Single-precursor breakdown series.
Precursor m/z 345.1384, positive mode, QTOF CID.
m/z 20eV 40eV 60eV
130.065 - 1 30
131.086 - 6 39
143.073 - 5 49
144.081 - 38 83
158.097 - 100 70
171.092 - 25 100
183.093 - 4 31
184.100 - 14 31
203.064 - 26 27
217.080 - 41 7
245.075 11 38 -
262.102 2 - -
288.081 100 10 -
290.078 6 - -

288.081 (C14H14N3O2S+) rules the low-energy spectrum, and 171.092 (C11H11N2+) rules the high-energy one.
Adduct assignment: [M+H]+
Deduce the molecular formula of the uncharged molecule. C17H20N4O2S
Tentative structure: n1(-c2ccc(C)cc2C)ccnc1SCC(=O)NC(=O)NC1CC1
